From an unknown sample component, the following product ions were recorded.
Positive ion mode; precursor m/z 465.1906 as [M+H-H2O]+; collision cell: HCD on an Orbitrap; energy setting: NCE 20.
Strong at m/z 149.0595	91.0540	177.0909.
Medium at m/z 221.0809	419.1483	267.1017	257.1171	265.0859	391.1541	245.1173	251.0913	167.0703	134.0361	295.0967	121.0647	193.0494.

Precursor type [M+H-H2O]+; M(neutral) = 465.1906 + 17.0033 = 482.1939 Da.
Candidates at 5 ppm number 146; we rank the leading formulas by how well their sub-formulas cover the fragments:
C25H32F2O5S +0.1 ppm, 100%
C14H31N10O5PS +0.3 ppm, 100%
C27H30O8 -0.4 ppm, 100%
C15H31ClN10O4S 0.0 ppm, 98%
Tie-break: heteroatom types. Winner C27H30O8 (-0.4 ppm, RDBE 13); runner-up C25H32F2O5S needs more element kinds.
Key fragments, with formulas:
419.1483 C25H23O6+, loss of ethanol (C2H6O)
221.0809 C12H13O4+, loss of C15H16O3
177.0909 C11H13O2+, loss of C16H16O5
149.0595 C9H9O2+, loss of C18H20O5
91.0540 C7H7+, loss of C20H22O7; benzyl/tropylium
The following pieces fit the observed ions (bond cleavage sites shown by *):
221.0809 *C(*)C(Oc1ccccc1OC)C(=O)OCC
91.0540 *Cc1ccccc1
Formula C27H30O8 - structure CCOC(=O)C(Oc1ccccc1OC)C(O)c1cc(OC)c(OCc2ccccc2)c(OC)c1.
